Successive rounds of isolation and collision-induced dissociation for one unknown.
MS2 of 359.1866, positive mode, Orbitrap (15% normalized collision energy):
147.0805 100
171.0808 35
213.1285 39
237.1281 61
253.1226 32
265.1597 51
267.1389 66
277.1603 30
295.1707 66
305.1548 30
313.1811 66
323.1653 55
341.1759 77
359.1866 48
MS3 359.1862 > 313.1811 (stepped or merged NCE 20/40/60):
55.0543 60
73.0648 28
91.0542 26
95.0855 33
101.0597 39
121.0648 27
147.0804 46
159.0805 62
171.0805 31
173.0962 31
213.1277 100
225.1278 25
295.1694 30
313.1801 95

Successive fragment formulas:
C21H27O5+ -(CH2O2)-> C20H25O3+
1. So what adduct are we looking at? [M+H]+
2. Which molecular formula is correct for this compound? C21H26O5
3. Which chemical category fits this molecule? Hydroxysteroids
4. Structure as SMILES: CC12C=CC(=O)C=C1CCC1C2C(=O)CC2(C)C1CCC2(O)C(=O)CO
5. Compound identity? prednisone
